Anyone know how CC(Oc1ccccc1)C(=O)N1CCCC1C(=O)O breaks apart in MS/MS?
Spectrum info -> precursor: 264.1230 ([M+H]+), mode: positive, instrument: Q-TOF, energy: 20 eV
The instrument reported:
Peak m/z	264.123	218.118	190.123	171.089	170.082	142.087	124.076	121.065	116.071	93.070	77.039	70.065
height	24	25	10	8	6	32	4	100	53	8	4	44
assignment	C14H18NO4+	C13H16NO2+	C12H16NO+	C8H13NO3+	C8H12NO3+	C7H12NO2+	C7H10NO+	C8H9O+	C5H10NO2+	C7H9+	C6H5+	C4H8N+
